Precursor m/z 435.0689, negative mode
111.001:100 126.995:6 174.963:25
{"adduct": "[M-H]-", "formula": "C19H18ClFN4O3S", "smiles": "O=C(CCCS(=O)(=O)c1ccc(Cl)cc1)Nc1ncn(Cc2cccc(F)c2)n1", "name": "4-(4-chlorobenzenesulfonyl)-N-{1-[(3-fluorophenyl)methyl]-1H-1,2,4-triazol-3-yl}butanamide", "instrument": "Bruker timsTOF Pro 2", "collision_energy": "60 eV", "ccs": "201.5"}
